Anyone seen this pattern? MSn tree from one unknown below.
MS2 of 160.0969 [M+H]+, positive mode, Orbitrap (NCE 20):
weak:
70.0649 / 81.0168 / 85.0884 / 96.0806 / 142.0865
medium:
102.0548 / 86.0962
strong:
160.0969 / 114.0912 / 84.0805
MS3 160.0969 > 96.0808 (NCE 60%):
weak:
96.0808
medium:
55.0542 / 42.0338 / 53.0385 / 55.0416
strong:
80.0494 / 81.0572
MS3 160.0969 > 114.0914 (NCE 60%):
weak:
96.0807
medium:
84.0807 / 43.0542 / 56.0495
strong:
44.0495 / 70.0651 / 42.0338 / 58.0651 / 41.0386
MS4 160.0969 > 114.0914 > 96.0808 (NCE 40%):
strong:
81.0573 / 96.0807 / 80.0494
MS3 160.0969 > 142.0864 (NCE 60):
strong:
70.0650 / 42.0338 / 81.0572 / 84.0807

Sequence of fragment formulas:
C7H14NO3+ -(CH4O3)-> C6H10N+
C7H14NO3+ -(CH2O2)-> C6H12NO+ -(H2O)-> C6H10N+
C7H14NO3+ -(H2O)-> C7H12NO2+
1. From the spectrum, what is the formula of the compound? C7H13NO3
2. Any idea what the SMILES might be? CC1CN(C)CC(C(=O)O)O1
